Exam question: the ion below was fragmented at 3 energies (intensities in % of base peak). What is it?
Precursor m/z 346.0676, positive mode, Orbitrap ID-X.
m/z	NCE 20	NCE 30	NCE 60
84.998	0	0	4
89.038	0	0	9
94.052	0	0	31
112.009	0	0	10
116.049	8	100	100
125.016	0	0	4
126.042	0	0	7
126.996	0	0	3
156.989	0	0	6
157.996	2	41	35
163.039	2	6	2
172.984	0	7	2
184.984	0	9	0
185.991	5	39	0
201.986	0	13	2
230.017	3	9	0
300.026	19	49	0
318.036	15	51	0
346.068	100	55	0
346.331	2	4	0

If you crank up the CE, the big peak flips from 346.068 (C16H16N3O2S2+) to 116.049 (C8H6N+).
Question: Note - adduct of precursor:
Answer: [M+H]+
Question: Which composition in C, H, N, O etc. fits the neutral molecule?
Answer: C16H15N3O2S2
Question: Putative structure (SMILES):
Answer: CCOC(=O)c1cnc(SC)nc1SCc1ccc(C#N)cc1
Question: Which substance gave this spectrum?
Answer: ethyl 4-[(4-cyanobenzyl)sulfanyl]-2-(methylsulfanyl)-5-pyrimidinecarboxylate
